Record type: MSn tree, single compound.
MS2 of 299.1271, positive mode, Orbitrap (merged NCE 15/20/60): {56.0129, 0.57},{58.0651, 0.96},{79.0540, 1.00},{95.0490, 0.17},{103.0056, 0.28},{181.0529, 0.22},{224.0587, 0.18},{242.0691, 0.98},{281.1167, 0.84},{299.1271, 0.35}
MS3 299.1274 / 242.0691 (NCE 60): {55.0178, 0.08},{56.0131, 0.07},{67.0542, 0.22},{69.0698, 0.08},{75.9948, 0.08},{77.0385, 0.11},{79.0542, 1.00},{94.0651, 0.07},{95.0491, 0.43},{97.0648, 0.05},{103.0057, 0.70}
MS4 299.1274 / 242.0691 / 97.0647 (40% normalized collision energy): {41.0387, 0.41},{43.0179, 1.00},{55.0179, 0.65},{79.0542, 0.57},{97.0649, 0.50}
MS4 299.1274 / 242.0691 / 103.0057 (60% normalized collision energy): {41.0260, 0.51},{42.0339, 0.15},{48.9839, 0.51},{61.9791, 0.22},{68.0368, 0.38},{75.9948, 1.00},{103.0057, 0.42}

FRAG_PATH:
C13H20ClN4O2+, minus C3H7N gives C10H13ClN3O2+, minus C4H4ClN3O gives C6H9O+
C13H20ClN4O2+, minus C3H7N gives C10H13ClN3O2+, minus C7H9NO2 gives C3H4ClN2+
PRECURSOR_TYPE: [M+H]+. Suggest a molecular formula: C13H19ClN4O2. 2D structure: O=C(NC1CC(Cn2cc(Cl)cn2)CC1O)N1CCC1.
